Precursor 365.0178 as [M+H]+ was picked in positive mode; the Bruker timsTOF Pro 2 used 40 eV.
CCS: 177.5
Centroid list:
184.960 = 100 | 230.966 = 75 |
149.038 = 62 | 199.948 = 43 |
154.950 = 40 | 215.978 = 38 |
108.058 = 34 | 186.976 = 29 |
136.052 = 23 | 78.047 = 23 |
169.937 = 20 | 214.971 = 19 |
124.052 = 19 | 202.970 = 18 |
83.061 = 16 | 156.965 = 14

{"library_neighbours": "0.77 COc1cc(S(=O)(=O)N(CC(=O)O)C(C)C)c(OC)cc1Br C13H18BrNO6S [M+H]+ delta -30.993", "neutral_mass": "364.0092", "formula": "C12H17BrN2O4S", "fragments": "215.978 C8H9BrO2+; 199.948 C7H5BrO2+; 186.976 C7H8BrO+; 184.960 C7H6BrO+; 169.937 C6H3BrO+; 154.950 C6H4Br+; 136.052 C8H8O2+; 108.058 C7H8O+", "smiles": "c1(Br)cc(S(=O)(=O)N2CCC(N)C2)c(OC)cc1OC"}
